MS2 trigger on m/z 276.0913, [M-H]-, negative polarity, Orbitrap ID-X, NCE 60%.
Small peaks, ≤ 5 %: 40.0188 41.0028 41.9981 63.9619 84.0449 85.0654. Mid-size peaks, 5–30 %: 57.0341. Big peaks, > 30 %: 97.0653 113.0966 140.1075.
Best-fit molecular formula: C11H19NO5S
Enter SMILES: CCCCCC(=O)N1CCS(=O)(=O)CC1C(=O)O
